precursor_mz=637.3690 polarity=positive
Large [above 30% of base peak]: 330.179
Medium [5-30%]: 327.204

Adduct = [2M+Na]+
Neutral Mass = 307.1896
Formula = C16H25N3O3
Instrument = Bruker timsTOF Pro 2
Collision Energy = 20/40/60 eV combined
Ccs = 257.2
